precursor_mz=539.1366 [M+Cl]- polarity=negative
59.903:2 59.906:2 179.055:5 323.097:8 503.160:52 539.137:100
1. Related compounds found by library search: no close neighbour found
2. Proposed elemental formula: C18H32O16
3. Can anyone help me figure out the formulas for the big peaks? 503.160 C18H31O16-; 323.097 C12H19O10-; 179.055 C6H11O6-
4. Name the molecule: Melezitose
5. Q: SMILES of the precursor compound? OCC1OC(OC2C(O)C(CO)OC2(CO)OC2OC(CO)C(O)C(O)C2O)C(O)C(O)C1O
6. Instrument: Orbitrap ID-X
7. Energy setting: NCE 20%
